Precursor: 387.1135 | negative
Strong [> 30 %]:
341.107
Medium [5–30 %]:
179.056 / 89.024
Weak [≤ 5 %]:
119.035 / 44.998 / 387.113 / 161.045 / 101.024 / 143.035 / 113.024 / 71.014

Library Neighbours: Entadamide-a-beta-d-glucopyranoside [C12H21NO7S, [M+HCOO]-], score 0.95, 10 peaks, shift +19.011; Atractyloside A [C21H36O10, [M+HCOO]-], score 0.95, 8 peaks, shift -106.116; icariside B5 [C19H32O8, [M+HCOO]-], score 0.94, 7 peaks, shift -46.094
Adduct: [M+HCOO]-
Formula: C12H22O11
Precursor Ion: C13H23O13-
Neutral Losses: CH2O2 (formic acid from the adduct) to 341.107
Class: Organooxygen compounds / Carbohydrates and carbohydrate conjugates
Smiles: OCC1OC(OC2OC(CO)C(O)C(O)C2O)C(O)C(O)C1O
Name: trehalose
Reported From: Caenorhabditis elegans, Streptomyces coelicolor, Streptomyces albidoflavus, among others
Instrument: Orbitrap ID-X
Collision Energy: 20% (normalized)
